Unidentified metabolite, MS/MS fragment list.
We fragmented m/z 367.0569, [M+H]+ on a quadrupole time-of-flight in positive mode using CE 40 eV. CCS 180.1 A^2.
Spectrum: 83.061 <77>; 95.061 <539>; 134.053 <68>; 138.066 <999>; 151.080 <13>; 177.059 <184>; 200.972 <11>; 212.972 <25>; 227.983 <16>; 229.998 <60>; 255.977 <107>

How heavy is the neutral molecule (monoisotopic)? 366.0492. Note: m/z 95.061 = C5H7N2+. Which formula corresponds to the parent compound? C15H16BrFN4O. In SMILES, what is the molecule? Fc1ccc(Br)c2c1CN(C(=O)NCc1ccnn1C)CC2.
